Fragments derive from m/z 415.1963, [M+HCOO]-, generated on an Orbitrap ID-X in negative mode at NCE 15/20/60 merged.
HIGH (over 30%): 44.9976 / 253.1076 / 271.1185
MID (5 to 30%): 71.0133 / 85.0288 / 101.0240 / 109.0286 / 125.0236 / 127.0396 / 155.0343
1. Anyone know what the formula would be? C19H30O7
2. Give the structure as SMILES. OC1OC(C2COC3(CCCCC3)O2)C2OC3(CCCCC3)OC2C1O
